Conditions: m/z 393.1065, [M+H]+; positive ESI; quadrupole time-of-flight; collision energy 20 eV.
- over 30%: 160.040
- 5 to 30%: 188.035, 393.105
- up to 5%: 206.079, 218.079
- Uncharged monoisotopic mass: 392.0984
- Give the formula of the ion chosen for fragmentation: C19H16F3N2O4+
- Top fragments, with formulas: 188.035 C10H6NO3+
- Composition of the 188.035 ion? C10H6NO3+
- m/z 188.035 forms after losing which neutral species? C9H10F3NO
- Determine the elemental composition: C19H15F3N2O4
- What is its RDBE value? 12
- Which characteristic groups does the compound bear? amide; imide; methoxy; benzene ring; trifluoromethyl
- Compound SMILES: COc1ccccc1N(CC(F)(F)F)C(=O)CN1C(=O)c2ccccc2C1=O
